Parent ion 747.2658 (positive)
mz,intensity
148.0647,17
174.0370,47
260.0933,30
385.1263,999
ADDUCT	[2M+Na]+
FORMULA	C20H18N4O3
PRECURSOR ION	C40H36N8NaO6+
INSTRUMENT	Bruker timsTOF Pro 2
COLLISION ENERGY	60 eV
CCS	249.6
